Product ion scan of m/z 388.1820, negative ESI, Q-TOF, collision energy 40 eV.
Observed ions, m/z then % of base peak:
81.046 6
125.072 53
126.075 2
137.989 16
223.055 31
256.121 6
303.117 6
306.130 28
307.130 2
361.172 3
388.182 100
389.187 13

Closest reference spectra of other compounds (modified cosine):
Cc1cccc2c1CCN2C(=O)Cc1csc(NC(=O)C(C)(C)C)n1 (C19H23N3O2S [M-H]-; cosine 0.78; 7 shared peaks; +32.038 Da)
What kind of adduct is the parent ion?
[M-H]-
Exact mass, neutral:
389.1885
What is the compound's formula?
C19H27N5O2S
Proposed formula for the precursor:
C19H26N5O2S-
What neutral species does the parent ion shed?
CHN (hydrogen cyanide) to 361.172
Functional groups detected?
amide; piperidine; pyrazole; thiazole
What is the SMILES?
Cc1cnn(C2CCCN(C(=O)Cc3csc(NC(=O)C(C)(C)C)n3)C2)c1
